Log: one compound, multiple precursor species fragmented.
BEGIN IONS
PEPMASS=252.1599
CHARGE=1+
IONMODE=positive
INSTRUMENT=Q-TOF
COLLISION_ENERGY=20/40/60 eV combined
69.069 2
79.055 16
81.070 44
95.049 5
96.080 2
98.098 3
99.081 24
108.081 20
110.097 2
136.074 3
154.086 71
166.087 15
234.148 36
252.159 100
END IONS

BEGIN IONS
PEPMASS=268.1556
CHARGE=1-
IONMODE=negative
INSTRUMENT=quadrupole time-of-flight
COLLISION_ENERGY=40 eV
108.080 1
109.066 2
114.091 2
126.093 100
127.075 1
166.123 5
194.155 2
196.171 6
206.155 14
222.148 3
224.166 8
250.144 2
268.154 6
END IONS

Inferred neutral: 269.1632 from 252.1599 as [M+H-H2O]+; 269.1629 from 268.1556 as [M-H]-
Which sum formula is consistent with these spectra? C14H23NO4
Main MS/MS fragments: from the [M-H]- precursor, 224.166 C13H22NO2-, 206.155 C13H20NO-, 196.171 C12H22NO-, 166.123 C10H16NO-, 126.093 C7H12NO-
Proposed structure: CC1(CNC(=O)C2CCCC(C(=O)O)C2)CCCO1
